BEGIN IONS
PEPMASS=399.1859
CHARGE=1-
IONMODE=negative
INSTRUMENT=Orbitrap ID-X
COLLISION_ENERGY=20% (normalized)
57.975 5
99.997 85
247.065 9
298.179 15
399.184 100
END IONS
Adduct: [M-H]-
Formula: C21H28N4O2S
Rdbe: 10
Smiles: CC(C)C1CCC(C(=O)NC(Cc2ccccc2)C(=O)Nc2nncs2)CC1
Name: N-)(2R)-1-oxo-3-phenyl-1-(1,3,4-thiadiazol-2-ylamino)propan-2-yl(-4-propan-2-ylcyclohexane-1-carboxamide
